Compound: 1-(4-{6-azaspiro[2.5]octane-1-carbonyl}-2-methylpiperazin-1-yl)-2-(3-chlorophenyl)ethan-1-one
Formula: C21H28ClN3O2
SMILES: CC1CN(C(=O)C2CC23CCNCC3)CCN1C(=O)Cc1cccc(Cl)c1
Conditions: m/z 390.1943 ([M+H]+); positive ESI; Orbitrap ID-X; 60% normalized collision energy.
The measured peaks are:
large, over 30% at m/z 81.0695	101.1069	109.0644	125.0147	127.0860.
medium, 5 to 30% at m/z 79.0540	196.0515.
